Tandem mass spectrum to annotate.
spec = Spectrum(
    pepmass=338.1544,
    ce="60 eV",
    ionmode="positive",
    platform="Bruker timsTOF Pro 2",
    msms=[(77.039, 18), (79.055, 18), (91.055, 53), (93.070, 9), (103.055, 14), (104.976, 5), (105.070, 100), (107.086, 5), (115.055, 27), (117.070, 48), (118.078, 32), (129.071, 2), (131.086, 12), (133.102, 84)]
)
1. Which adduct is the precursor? [M+H]+
2. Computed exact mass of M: 337.1460
3. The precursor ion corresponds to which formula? C16H24N3O3S+
4. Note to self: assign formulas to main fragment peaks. 133.102 C10H13+; 131.086 C10H11+; 118.078 C9H10+; 117.070 C9H9+; 115.055 C9H7+; 77.039 C6H5+
5. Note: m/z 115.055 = C9H7+
6. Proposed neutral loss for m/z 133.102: C6H11N3O3S
7. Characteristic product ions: 77.039 = phenyl
8. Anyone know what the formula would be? C16H23N3O3S
9. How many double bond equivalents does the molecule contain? 7
10. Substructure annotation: sulfonamide, benzene ring
11. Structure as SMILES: CCc1noc(CN(C)S(=O)(=O)c2c(C)c(C)cc(C)c2C)n1
12. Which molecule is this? N-[(3-ethyl-1,2,4-oxadiazol-5-yl)methyl]-N,2,3,5,6-pentamethylbenzene-1-sulfonamide
